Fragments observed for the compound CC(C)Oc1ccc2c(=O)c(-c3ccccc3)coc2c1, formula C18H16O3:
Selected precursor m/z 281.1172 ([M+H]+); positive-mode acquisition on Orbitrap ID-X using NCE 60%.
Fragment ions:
55.018 11
65.039 4
95.049 3
103.054 15
111.044 3
115.054 5
133.029 8
137.023 27
141.070 10
153.070 21
154.078 4
155.086 29
165.070 78
168.057 3
181.065 10
182.073 5
183.081 93
211.076 4
239.071 100
